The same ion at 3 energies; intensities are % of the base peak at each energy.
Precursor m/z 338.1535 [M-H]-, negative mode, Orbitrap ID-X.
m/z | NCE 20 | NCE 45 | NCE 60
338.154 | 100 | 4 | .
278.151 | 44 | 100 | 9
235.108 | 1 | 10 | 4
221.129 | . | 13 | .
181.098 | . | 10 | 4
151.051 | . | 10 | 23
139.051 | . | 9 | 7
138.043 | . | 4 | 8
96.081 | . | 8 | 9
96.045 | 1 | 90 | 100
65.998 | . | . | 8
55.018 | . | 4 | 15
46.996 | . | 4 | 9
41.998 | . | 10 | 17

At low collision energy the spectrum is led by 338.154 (C16H24N3O3S-); at high energy, 96.045 (C5H6NO-) takes over.
Main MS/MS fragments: 278.151 C14H20N3O3-, 221.129 C12H17N2O2-, 181.098 C9H13N2O2-, 151.051 C7H7N2O2-, 96.045 C5H6NO-, 55.018 C3H3O-, 41.998 CNO-
Chemical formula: C16H25N3O3S
Which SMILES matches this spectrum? Cc1noc(C)c1C(=O)NCC1(N2CCSCC2)CCOCC1
